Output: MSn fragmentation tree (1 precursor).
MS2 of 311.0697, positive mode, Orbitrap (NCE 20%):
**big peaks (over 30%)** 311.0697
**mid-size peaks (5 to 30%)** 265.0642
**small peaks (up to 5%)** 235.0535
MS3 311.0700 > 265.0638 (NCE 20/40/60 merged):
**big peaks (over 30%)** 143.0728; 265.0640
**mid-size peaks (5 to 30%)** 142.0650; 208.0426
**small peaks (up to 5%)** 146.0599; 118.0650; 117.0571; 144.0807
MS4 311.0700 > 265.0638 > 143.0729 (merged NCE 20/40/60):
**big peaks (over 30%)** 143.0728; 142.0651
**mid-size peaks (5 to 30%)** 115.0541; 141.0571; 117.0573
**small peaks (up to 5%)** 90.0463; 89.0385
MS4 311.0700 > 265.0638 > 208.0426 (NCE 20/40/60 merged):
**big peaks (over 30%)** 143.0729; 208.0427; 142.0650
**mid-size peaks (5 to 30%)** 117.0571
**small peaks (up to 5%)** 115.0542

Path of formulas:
C13H15N2O5S+ -(CH2O2)-> C12H13N2O3S+ -(C2H4NO3S)-> C10H9N+
C13H15N2O5S+ -(CH2O2)-> C12H13N2O3S+ -(C2H3NO)-> C10H10NO2S+
Which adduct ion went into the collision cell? [M+H]+. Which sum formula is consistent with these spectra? C13H14N2O5S. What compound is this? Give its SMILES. O=S(=O)(NCC(O)C(=O)O)c1ccc(C)c2ncccc12.
